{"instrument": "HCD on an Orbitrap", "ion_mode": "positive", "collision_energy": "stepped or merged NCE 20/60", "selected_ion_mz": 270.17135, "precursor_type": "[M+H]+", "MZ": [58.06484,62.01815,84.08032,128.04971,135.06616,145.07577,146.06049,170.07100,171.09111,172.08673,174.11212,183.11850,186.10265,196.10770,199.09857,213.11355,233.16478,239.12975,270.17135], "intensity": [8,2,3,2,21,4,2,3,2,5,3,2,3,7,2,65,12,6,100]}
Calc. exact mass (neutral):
269.1640
Molecular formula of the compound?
C15H19N5
Rings/DBs:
9
Can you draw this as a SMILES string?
CN1CCN(c2cc(-c3ccccc3)nc(N)n2)CC1
